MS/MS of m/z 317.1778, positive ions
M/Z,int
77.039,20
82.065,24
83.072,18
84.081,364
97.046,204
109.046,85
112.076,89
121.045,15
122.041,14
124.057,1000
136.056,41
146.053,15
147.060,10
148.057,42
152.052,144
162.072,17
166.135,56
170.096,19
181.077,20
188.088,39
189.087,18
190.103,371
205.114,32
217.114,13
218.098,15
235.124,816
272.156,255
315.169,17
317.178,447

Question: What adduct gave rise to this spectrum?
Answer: [M+H]+
Question: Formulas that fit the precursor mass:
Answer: C9H23ClF2N8 (+0.9 ppm), C17H21FN4O (+1.8 ppm), C10H18F2N10 (+6.7 ppm), C12H24N6O2S (+7.5 ppm); 25 CHNOPSFCl formulas within 10 ppm
Question: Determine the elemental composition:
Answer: C17H21FN4O
Question: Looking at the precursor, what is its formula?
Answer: C17H22FN4O+
Question: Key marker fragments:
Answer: 109.046 = fluorobenzyl
Question: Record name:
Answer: 2-(4-fluorophenyl)-2-{2-[(4-methyl-1H-pyrazol-1-yl)methyl]pyrrolidin-1-yl}acetamide
Question: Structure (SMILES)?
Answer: c1(C)cnn(CC2CCCN2C(C(N)=O)c2ccc(F)cc2)c1
Question: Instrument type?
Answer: Bruker timsTOF Pro 2
Question: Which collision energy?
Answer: 20/40/60 eV combined
Question: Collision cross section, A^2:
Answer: 171.8
